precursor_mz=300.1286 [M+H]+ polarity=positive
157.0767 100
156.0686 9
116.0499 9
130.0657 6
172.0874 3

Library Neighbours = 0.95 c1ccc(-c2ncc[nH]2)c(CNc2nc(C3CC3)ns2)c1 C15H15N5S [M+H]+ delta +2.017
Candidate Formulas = C15H17N5S (+2.9 ppm), C7H13F4N9 (-5.6 ppm), C12H15F2N5O2 (+6.5 ppm), C14H21NO4S (+7.3 ppm); 29 CHNOPSFCl formulas within 10 ppm
Formula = C15H17N5S
Fragments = 157.0767 C10H9N2+; 156.0686 C10H8N2+
Smiles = CC(C)c1nsc(NCc2ccccc2-c2ncc[nH]2)n1
Instrument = Bruker timsTOF Pro 2
Collision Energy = 40 eV
Ccs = 168.0
